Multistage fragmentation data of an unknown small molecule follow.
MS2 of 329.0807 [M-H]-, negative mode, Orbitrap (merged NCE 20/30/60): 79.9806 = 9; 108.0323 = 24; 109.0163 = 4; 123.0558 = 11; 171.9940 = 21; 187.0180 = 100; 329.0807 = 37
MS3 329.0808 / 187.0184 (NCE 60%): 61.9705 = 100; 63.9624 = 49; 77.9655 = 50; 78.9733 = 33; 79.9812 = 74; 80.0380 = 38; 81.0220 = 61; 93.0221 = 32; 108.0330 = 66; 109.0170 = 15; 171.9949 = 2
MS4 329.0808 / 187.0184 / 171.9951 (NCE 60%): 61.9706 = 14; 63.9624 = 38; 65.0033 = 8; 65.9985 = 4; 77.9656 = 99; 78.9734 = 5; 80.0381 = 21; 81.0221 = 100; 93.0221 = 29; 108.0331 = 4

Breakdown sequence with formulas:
C13H17N2O6S-, minus C7H10O3 gives C6H7N2O3S-, minus CH3 gives C5H4N2O3S-
Empirical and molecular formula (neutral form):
C13H18N2O6S
2D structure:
c1ncc(OC)cc1S(=O)(=O)NCC1(C(=O)O)CCOCC1
